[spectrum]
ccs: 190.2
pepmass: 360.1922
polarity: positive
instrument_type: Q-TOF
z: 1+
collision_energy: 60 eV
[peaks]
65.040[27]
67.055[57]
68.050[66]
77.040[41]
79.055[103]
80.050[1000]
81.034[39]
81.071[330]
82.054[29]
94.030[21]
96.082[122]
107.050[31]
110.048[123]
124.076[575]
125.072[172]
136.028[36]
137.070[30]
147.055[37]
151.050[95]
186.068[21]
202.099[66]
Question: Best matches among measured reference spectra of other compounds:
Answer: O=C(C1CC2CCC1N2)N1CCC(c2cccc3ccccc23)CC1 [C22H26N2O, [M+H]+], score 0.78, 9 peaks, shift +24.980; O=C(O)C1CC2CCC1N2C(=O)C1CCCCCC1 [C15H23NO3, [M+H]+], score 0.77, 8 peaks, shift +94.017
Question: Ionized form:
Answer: [M+H]+
Question: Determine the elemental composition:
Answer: C19H25N3O4
Question: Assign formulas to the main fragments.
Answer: 125.072 C6H9N2O+; 124.076 C7H10NO+; 110.048 C5H6N2O+; 81.071 C6H9+; 80.050 C5H6N+
Question: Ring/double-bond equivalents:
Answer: 9
Question: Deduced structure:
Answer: COc1ccc(NC(=O)C2CC3CCC2N3C(=O)C2CCOCC2)cn1
Question: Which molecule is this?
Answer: N-(6-methoxypyridin-3-yl)-7-(oxane-4-carbonyl)-7-azabicyclo[2.2.1]heptane-2-carboxamide
